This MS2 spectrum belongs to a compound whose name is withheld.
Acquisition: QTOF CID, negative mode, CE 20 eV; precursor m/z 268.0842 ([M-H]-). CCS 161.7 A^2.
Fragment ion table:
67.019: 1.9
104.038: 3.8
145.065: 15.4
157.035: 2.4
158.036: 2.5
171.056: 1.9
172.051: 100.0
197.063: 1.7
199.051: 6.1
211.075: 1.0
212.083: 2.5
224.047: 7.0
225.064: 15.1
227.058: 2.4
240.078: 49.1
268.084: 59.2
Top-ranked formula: C13H11N5O2
Functional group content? amide; benzene ring; furan
In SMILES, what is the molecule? Cc1nnnn1-c1cccc(NC(=O)c2ccco2)c1
